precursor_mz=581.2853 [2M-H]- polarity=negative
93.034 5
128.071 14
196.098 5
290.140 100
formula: C16H21NO4
fragments: 290.140 C16H20NO4-; 196.098 C10H14NO3-; 128.071 C6H10NO2-; 93.034 C6H5O-
groups: carboxylic acid, amide, benzene ring, pyrrolidine
smiles: CC1(C(=O)O)CCN(C(=O)CCCOc2ccccc2)C1
instrument: Bruker timsTOF Pro 2
collision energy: 40 eV
ccs: 240.3
